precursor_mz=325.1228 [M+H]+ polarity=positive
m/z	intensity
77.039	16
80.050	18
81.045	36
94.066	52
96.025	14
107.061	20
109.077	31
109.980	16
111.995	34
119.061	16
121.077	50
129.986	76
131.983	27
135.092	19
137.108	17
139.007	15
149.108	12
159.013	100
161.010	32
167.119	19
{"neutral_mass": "324.1153", "formula": "C15H18ClFN4O", "precursor_ion": "C15H19ClFN4O+", "fragments": "167.119 C9H15N2O+, 159.013 C6H5ClFN2+, 129.986 C5H2ClFN+, 111.995 C5H3ClN+, 109.077 C6H9N2+, 107.061 C6H7N2+, 94.066 C6H8N+, 81.045 C4H5N2+", "groups": "pyridine; pyrazole; aryl fluoride; aryl chloride", "smiles": "CCn1cc(C2OCCC2CNc2ncc(Cl)cc2F)cn1", "instrument": "Bruker timsTOF Pro 2", "collision_energy": "60 eV", "ccs": "172.2"}
